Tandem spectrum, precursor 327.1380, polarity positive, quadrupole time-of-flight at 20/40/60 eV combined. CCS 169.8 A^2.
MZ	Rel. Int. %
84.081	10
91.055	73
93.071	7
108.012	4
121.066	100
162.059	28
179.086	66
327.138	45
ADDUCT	[M+H]+
FORMULA	C15H22N2O4S
NAME	N-(1-methanesulfonylpiperidin-4-yl)-2-(2-methoxyphenyl)acetamide
SMILES	COc1ccccc1CC(=O)NC1CCN(S(C)(=O)=O)CC1
